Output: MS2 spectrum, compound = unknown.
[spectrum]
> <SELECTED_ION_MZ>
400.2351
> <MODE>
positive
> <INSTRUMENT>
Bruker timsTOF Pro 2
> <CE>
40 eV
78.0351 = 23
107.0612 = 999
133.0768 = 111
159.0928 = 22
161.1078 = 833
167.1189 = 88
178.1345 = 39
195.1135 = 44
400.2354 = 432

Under [M+H]+, neutral M equals 400.2351 - 1.0073 = 399.2278 Da.
Accurate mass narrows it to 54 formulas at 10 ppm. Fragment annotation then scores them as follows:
C18H30FN5O4 -0.9 ppm, 100%
C21H29N5O3 +2.0 ppm, 99%
C19H34N3O4P -2.2 ppm, 100%
Coverage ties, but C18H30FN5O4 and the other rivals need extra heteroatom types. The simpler C21H29N5O3 is right (+2.0 ppm; RDBE 10).
Here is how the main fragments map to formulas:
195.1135 C10H15N2O2+, loss of C11H15N3O
178.1345 C10H16N3+, loss of C11H14N2O3
167.1189 C9H15N2O+, loss of C12H15N3O2
161.1078 C10H13N2+, loss of C11H17N3O3
133.0768 C8H9N2+, loss of C13H21N3O3
107.0612 C6H7N2+, loss of C15H23N3O3
Compound: CC1CCCCC12NC(=O)N(CC(=O)NC1CCN(c3ccccn3)CC1)C2=O; Formula: C21H29N5O3
